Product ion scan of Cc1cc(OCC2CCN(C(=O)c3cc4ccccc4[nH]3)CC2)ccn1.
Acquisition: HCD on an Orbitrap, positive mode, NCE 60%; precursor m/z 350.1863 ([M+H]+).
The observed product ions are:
(98.0961 m/z, 100.0) C6H12N+
(110.0597 m/z, 11.2) C6H8NO+
(144.0441 m/z, 18.4) C9H6NO+
